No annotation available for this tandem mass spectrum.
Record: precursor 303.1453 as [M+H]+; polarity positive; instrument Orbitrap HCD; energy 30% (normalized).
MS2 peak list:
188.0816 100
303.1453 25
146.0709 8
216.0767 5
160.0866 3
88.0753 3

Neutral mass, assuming [M+H]+: 303.1453 - 1.0073 = 302.1380 Da.
Mass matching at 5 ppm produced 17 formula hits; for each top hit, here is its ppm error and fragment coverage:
C15H18N4O3 +0.4 ppm, 100%
C7H20ClFN8O2 -0.5 ppm, 90%
C13H20F2N4S +1.2 ppm, 14%
C8H24ClN6O2P -2.2 ppm, 93%
C9H19N8O2P +3.9 ppm, 100%
Tied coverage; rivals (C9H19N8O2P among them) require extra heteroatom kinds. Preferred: C15H18N4O3, +0.4 ppm, RDBE 9.
Taking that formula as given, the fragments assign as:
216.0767 C11H10N3O2+, loss of morpholine (C4H9NO)
188.0816 C10H10N3O+, loss of C5H9NO2
160.0866 C9H10N3+, loss of C6H9NO3
146.0709 C8H8N3+, loss of C7H11NO3
88.0753 C4H10NO+, loss of C11H9N3O2
These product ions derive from N#Cc1ccnc(N2CCOC(C(=O)N3CCOCC3)C2)c1, molecular formula C15H18N4O3.
